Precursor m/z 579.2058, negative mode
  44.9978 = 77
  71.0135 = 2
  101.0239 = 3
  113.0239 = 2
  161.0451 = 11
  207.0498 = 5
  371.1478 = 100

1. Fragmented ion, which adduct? [M+HCOO]-
2. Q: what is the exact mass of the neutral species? 534.2101
3. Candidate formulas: C26H28FN8O2P (+3.6 ppm), C20H35F4N4O4PS (+4.3 ppm), C27H34O11 (-4.7 ppm), C22H38Cl2F6O3 (-4.9 ppm); 227 CHNOPSFCl formulas within 5 ppm
4. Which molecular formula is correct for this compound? C27H34O11
5. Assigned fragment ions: 371.1478 C21H23O6-; 161.0451 C6H9O5-; 44.9978 CHO2-
6. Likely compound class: Lignan glycosides
7. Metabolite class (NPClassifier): Shikimates and Phenylpropanoids / Lignans
8. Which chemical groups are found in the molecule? alcohol; methoxy; glycoside; benzene ring
9. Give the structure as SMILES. COc1ccc(C2OCC3C(c4ccc(OC5OC(CO)C(O)C(O)C5O)c(OC)c4)OCC23)cc1OC
10. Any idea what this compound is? Phillyrin
11. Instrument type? Orbitrap ID-X
12. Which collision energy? NCE 20
